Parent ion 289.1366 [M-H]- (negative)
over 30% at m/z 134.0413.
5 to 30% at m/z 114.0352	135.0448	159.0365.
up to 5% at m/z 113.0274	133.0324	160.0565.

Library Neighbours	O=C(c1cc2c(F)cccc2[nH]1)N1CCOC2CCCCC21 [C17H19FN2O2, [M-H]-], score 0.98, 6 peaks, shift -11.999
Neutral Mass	290.1431
Formula	C16H19FN2O2
Precursor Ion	C16H18FN2O2-
Fragments	159.0365 C9H4FN2-, 134.0413 C8H5FN-, 114.0352 C8H4N-
Smiles	CC1(C)CC(NC(=O)c2c[nH]c3cc(F)ccc23)CCO1
Name	N-(2,2-dimethyloxan-4-yl)-6-fluoro-1H-indole-3-carboxamide
Instrument	Bruker timsTOF Pro 2
Collision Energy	60 eV
Ccs	174.6
